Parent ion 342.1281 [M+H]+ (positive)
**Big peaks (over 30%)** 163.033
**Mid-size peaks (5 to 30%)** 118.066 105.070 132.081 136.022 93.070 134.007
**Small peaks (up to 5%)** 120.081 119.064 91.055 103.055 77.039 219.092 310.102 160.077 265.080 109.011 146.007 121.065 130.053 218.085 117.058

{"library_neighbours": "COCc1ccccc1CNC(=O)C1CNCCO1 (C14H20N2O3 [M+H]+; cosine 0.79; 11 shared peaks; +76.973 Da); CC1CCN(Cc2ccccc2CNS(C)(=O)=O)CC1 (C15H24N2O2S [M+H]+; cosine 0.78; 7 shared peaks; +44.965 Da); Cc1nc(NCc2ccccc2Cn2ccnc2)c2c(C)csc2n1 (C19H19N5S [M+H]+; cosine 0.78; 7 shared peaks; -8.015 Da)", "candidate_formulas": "C18H19N3O2S (+3.0 ppm), C10H24ClN7S2 (-4.4 ppm), C20H20ClNO2 (+7.5 ppm), C23H19NS (-8.8 ppm); 65 CHNOPSFCl formulas within 10 ppm", "formula": "C18H19N3O2S", "fragments": "163.033 C8H7N2S+; 132.081 C9H10N+; 118.066 C8H8N+; 105.070 C8H9+; 93.070 C7H9+", "rdbe": "11", "name": "N-{[2-(methoxymethyl)phenyl]methyl}-2-[3-(thiophen-3-yl)-1H-pyrazol-1-yl]acetamide", "smiles": "COCc1ccccc1CNC(=O)Cn1ccc(-c2ccsc2)n1", "instrument": "Bruker timsTOF Pro 2", "collision_energy": "40 eV", "ccs": "183.3"}
